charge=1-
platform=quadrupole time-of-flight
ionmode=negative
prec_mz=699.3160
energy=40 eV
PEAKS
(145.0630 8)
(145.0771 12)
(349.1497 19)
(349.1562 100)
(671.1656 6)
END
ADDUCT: [2M-H]-
FORMULA: C21H22N2O3
SMILES: CN1C(=O)CCc2cc(C(=O)NC3CCCc4c(O)cccc43)ccc21
